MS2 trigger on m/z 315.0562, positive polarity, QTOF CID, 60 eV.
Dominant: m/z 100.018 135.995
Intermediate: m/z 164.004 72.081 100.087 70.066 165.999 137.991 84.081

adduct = [M+H]+
neutral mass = 314.0492
formula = C13H15ClN2O3S
fragments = 164.004 C7H4N2OS+; 135.995 C7H3ClN+; 100.018 C7H2N+
smiles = CC1CN(S(=O)(=O)c2ccc(C#N)c(Cl)c2)C(C)CO1
name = 2-chloro-4-[(2,5-dimethylmorpholin-4-yl)sulfonyl]benzonitrile
